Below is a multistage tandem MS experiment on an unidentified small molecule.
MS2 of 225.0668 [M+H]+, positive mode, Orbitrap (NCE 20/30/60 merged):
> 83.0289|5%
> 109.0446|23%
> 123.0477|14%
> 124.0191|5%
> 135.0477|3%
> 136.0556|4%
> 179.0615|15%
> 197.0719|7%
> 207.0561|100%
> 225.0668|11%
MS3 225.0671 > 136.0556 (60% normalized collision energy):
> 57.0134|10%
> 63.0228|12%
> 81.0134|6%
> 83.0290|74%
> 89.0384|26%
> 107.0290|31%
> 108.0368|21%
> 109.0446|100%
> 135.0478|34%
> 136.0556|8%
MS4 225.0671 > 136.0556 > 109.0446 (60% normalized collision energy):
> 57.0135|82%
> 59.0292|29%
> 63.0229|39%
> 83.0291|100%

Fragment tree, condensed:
C10H10FN2O3+ -(C2H3NO3)-> C8H7FN+ -(CHN)-> C7H6F+
1. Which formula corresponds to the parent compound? C10H9FN2O3
2. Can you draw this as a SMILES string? O=C(O)c1cc(N2CCNC2=O)ccc1F
